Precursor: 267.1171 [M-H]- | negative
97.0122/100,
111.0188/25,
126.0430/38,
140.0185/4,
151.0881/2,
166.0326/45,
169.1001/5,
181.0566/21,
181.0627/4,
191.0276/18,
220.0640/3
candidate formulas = C13H20N2O2S (-0.6 ppm), C10H18F2N2O4 (+3.4 ppm), C10H22Cl2N4 (+8.3 ppm); 21 CHNOPSFCl formulas within 10 ppm
formula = C13H20N2O2S
precursor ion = C13H19N2O2S-
fragments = 220.0640 C11H12N2OS-, 191.0276 C9H7N2OS-, 181.0566 C9H11NOS-, 126.0430 C5H6N2O2-, 97.0122 C5H5S-
smiles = CCC(NC(=O)c1cscc1C)(C(N)=O)C(C)C
instrument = Bruker timsTOF Pro 2
collision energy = 40 eV
ccs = 162.0
